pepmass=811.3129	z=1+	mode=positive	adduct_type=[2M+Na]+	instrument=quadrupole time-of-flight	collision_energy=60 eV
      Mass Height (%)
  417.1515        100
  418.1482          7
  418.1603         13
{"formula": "C19H21F3N4O2"}
